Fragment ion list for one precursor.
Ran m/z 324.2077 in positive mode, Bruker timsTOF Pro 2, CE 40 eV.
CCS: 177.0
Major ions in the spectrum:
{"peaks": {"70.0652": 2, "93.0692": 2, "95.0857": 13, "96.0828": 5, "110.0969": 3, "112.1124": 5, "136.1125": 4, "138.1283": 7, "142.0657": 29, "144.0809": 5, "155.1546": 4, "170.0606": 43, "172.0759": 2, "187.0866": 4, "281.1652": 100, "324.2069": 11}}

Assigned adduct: [M+H]+. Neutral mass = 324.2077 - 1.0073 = 323.2004 Da.
Within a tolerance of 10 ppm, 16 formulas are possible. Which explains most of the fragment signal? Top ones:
C12H27ClFN7 +1.2 ppm, 80%
C20H25N3O +2.0 ppm, 97%
C10H23F2N9O +3.3 ppm, 84%
The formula C20H25N3O best accounts for the observed fragments, at +2.0 ppm and RDBE 10.
Formulas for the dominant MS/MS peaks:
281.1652 C18H21N2O+, loss of C2H5N
170.0606 C11H8NO+, loss of C9H18N2
142.0657 C10H8N+, loss of C10H18N2O
138.1283 C9H16N+, loss of C11H10N2O
95.0857 C7H11+, loss of C13H15N3O
Substructure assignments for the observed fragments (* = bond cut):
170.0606 *C(=O)Cc1cccc2ncccc12
142.0657 *Cc1cccc2ncccc12
138.1283 *CCCC1(*)CCN(C)CC1
So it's CN1CCC2(CCCN2C(=O)Cc2cccc3ncccc23)CC1, which fits C20H25N3O.
